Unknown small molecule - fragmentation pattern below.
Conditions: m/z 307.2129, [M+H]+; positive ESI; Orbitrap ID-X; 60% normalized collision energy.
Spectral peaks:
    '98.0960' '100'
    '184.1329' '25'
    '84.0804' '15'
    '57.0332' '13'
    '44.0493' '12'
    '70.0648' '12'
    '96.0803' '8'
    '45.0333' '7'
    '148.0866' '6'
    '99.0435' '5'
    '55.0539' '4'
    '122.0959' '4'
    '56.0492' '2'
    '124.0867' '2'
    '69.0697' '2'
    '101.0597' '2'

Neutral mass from [M+H]+: 307.2129 - 1.0073 = 306.2056 Da.
A 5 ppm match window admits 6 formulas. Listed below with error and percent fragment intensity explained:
C16H26N4O2 +0.2 ppm, 100%
C9H26N10S -2.1 ppm, 74%
C11H27ClN8 +2.9 ppm, 71%
C13H27FN4O3 -3.6 ppm, 95%
Looks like C16H26N4O2 is the answer: fragments fit, +0.2 ppm, RDBE 6.
Peak-by-peak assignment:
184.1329 C10H18NO2+, loss of C6H9N3
98.0960 C6H12N+, loss of C10H15N3O2
96.0803 C6H10N+, loss of C10H17N3O2
84.0804 C5H10N+, loss of C11H17N3O2; tetrahydropyridinium (piperidine type)
70.0648 C4H8N+, loss of C12H19N3O2
57.0332 C3H5O+, loss of C13H22N4O
44.0493 C2H6N+, loss of C14H21N3O2
Fragments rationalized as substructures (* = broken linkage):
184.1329 *C1CCCN(CC2COCCO2)C1
98.0960 *CN1CCCC(*)C1
96.0803 *CN1CCCC(*)C1
84.0804 *C1CCCN(*)C1
In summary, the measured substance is Cc1cnc(N(C)C2CCCN(CC3COCCO3)C2)nc1, of composition C16H26N4O2.
